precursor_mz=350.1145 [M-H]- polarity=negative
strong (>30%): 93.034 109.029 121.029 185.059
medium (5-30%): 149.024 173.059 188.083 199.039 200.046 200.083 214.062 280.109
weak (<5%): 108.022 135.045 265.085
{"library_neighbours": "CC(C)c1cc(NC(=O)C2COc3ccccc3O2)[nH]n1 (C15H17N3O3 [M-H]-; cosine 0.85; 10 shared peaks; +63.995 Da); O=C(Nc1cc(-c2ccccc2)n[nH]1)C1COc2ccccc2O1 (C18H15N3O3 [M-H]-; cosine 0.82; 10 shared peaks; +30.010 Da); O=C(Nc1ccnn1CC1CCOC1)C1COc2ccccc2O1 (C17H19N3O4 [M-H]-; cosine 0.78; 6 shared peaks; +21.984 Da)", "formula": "C19H17N3O4", "smiles": "COc1ccccc1-c1cc(NC(=O)C2COc3ccccc3O2)[nH]n1", "instrument": "Bruker timsTOF Pro 2", "collision_energy": "40 eV", "ccs": "190.4"}
